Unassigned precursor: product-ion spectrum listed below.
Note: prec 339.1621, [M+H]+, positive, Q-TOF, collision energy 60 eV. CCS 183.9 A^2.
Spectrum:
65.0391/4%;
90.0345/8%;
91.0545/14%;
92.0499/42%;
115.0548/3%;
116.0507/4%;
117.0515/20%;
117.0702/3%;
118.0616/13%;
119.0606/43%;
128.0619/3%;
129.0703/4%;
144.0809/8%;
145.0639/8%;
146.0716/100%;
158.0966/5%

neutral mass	338.1543
formula	C19H19FN4O
smiles	c1nn(CC(=O)N2CCC(F)(c3ccccc3)C2)c2ncc(C)cc12
